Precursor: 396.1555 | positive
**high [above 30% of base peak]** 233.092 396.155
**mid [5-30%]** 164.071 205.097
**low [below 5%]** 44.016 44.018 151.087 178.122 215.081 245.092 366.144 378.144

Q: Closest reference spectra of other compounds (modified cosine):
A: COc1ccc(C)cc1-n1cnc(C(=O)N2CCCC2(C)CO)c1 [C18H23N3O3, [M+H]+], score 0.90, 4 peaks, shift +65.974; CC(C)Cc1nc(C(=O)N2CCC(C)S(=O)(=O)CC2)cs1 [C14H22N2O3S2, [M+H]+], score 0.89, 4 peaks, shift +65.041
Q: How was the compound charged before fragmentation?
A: [M+H]+
Q: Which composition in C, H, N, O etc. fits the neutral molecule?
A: C21H21N3O5
Q: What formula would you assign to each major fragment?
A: 233.092 C12H13N2O3+, 205.097 C11H13N2O2+, 164.071 C9H10NO2+
Q: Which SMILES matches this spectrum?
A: O=C(Nc1cnc2c(c1)COCC2)C1CC(=O)N(c2ccc3c(c2)OCCO3)C1
Q: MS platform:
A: Orbitrap ID-X
Q: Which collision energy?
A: NCE 20
